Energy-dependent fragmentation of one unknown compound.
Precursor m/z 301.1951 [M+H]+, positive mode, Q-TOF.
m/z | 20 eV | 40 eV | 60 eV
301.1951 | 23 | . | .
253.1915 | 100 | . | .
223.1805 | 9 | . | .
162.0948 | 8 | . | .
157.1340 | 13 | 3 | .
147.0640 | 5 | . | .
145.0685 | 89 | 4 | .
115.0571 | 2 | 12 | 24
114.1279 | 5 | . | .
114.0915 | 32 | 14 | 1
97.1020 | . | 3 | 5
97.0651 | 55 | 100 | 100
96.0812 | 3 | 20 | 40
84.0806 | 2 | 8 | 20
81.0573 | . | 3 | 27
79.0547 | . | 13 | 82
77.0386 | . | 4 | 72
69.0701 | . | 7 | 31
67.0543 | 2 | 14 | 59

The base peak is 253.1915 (C14H25N2O2+) when the collision energy is low and 97.0651 (C6H9O+) when it is high.
Q: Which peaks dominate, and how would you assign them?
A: 253.1915 C14H25N2O2+; 157.1340 C8H17N2O+; 145.0685 C7H13OS+; 115.0571 C6H11S+; 114.0915 C6H12NO+; 97.0651 C6H9O+; 96.0812 C6H10N+; 84.0806 C5H10N+
Q: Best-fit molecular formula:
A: C15H28N2O2S
Q: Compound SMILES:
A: CSC1(CNC(=O)NCC2(C)CCCC2)CCOCC1
Q: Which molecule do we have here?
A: 3-[(1-methylcyclopentyl)methyl]-1-{[4-(methylsulfanyl)oxan-4-yl]methyl}urea
